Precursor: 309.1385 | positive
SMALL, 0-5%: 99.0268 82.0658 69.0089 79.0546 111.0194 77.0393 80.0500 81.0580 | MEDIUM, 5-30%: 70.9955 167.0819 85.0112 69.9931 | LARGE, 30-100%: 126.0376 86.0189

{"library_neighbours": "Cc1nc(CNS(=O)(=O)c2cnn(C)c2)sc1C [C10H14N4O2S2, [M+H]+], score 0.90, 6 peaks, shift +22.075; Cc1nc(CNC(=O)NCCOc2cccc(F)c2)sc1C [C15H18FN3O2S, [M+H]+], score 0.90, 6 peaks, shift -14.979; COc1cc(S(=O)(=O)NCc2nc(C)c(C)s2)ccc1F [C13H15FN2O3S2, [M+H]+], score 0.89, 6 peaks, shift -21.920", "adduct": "[M+H]+", "formula": "C14H20N4O2S", "fragments": "167.0819 C8H11N2O2+; 126.0376 C6H8NS+; 82.0658 C5H8N+", "rdbe": "7", "smiles": "Cc1nc(CNC(=O)Nc2cc(C(C)(C)C)on2)sc1C", "name": "1-(5-tert-butyl-1,2-oxazol-3-yl)-3-[(4,5-dimethyl-1,3-thiazol-2-yl)methyl]urea", "instrument": "Bruker timsTOF Pro 2", "collision_energy": "60 eV", "ccs": "180.8"}
